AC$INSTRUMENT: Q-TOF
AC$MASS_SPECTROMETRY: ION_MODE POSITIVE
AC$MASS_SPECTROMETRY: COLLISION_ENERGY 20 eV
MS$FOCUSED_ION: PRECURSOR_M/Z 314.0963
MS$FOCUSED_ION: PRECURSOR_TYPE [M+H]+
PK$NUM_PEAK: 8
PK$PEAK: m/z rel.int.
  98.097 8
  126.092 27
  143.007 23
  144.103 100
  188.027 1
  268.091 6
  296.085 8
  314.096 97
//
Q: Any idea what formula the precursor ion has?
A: C15H18ClFNO3+
Q: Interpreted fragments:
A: 144.103 C7H14NO2+, 143.007 C7H5ClF+, 126.092 C7H12NO+
Q: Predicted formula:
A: C15H17ClFNO3
Q: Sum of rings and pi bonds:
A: 7
Q: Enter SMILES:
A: c1cc(F)c(CC(=O)N2CC(C(=O)O)CCC2C)c(Cl)c1
Q: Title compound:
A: 1-[2-(2-chloro-6-fluorophenyl)acetyl]-6-methylpiperidine-3-carboxylic acid
